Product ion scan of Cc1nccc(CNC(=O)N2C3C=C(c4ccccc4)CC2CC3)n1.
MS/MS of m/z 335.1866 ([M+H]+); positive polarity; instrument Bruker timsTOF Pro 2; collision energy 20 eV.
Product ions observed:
large at m/z 150.0669 [C7H8N3O+], 186.1285 [C13H16N+].
medium at m/z 122.0721 [C6H8N3+], 169.1019 [C13H13+], 335.1873 [C20H23N4O+].
small at m/z 91.0553 [C7H7+].
